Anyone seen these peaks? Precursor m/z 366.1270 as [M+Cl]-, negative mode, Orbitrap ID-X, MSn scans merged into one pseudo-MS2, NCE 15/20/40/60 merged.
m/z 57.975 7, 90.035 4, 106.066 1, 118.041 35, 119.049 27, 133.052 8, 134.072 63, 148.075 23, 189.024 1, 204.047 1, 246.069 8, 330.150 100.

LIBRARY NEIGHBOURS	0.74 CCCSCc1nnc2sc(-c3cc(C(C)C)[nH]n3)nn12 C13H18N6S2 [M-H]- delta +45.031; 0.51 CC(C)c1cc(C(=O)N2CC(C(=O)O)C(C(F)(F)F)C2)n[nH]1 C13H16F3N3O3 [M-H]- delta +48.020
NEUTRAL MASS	331.1579
CANDIDATE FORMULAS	C15H21N7S (-1.0 ppm), C14H22F5NO2 (+1.6 ppm), C17H24F3NS (-1.7 ppm), C12H27FNO6P (+4.8 ppm); 21 CHNOPSFCl formulas within 5 ppm
FORMULA	C15H21N7S
FRAGMENTS	330.150 C15H20N7S-; 246.069 C10H10N6S-; 90.035 C6H4N-
SMILES	CC(C)c1cc(-c2nn3c(CN4CCCCC4)nnc3s2)n[nH]1
